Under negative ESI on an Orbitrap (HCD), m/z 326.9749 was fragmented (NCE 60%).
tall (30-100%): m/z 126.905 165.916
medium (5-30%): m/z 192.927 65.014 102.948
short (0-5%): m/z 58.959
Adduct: [M-H]-
Formula: C10H9IN4O
Precursor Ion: C10H8IN4O-
Groups: amide; pyridine; pyrazole
Smiles: O=C(NCc1ccccn1)c1[nH]ncc1I
Name: 4-iodo-N-(2-pyridinylmethyl)-1H-pyrazole-3-carboxamide
